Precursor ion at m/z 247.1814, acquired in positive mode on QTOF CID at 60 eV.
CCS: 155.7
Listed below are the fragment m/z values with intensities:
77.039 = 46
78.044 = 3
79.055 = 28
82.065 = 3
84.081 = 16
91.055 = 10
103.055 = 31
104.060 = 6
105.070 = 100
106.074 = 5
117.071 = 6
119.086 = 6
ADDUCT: [M+H]+
FORMULA: C15H22N2O
SMILES: Cc1ccccc1CCC(=O)N1CCCC1CN
